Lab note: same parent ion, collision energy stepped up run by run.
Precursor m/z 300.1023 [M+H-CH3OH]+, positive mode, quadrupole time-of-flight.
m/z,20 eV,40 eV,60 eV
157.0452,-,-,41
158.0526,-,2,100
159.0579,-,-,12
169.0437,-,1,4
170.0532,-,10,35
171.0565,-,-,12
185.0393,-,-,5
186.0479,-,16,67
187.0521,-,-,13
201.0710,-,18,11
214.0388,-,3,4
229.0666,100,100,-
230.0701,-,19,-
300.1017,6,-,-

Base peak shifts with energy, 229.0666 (C14H10FO2+) first, then 158.0526 (C11H7F+) at the top of the ramp.
Question: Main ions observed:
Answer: 229.0666 C14H10FO2+, 201.0710 C13H10FO+, 186.0479 C12H7FO+, 170.0532 C12H7F+, 158.0526 C11H7F+, 157.0452 C11H6F+
Question: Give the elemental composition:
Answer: C18H18FNO4
Question: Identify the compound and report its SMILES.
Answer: COC(=O)CCNC(=O)c1ccc(-c2ccc(OC)cc2)cc1F
